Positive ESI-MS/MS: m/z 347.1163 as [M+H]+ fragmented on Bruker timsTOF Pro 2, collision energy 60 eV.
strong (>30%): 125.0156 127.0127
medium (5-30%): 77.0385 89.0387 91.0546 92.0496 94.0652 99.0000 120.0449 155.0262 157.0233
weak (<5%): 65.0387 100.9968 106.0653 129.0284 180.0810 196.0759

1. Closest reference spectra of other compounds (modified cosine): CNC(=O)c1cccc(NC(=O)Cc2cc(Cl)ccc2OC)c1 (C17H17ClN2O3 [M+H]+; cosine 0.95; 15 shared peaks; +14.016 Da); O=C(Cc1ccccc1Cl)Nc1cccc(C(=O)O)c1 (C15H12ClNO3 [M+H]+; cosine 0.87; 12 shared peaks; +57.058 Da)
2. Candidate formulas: C18H19ClN2O3 (+1.7 ppm), C14H12F2N8O (-3.4 ppm), C11H15F5N4O3 (+7.5 ppm), C15H19FO8 (+7.6 ppm); 91 CHNOPSFCl formulas within 10 ppm
3. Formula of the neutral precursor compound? C18H19ClN2O3
4. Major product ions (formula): 155.0262 C8H8ClO+; 125.0156 C7H6Cl+; 89.0387 C7H5+
5. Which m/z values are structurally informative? 125.0156 = chlorobenzyl; 91.0546 = benzyl/tropylium; 77.0385 = phenyl
6. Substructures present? amide, methoxy, benzene ring, aryl chloride
7. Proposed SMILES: CCNC(=O)c1cccc(NC(=O)Cc2cc(Cl)ccc2OC)c1
